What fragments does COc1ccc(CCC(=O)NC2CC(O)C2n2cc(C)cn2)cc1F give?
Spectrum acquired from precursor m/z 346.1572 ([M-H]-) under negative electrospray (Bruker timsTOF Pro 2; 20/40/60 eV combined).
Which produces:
81.046 | 18
121.076 | 7
135.026 | 2
137.041 | 55
148.088 | 20
149.072 | 21
164.029 | 9
179.051 | 5
181.054 | 12
187.058 | 2
191.039 | 5
196.079 | 85
222.095 | 13
246.094 | 4
328.147 | 100
346.157 | 9
